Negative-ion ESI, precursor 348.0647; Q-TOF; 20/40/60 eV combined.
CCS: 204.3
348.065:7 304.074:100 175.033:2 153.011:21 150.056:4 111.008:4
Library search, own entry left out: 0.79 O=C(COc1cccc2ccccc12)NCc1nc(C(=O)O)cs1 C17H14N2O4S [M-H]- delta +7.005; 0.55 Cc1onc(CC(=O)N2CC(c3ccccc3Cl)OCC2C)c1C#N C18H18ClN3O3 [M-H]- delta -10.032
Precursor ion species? [M-H]-
Candidate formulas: C17H16ClNO5 (+0.8 ppm), C17H12N5O2P (-2.5 ppm), C9H21FN3O4PS2 (+7.1 ppm), C11H14ClF2N7S (+9.1 ppm); 103 CHNOPSFCl formulas within 10 ppm
So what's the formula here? C17H16ClNO5
Molecular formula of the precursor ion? C17H15ClNO5-
What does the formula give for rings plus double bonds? 10
Proposed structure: C1C(c2cccc(Cl)c2)OCC(C)N1C(=O)c1cc(C(=O)O)co1
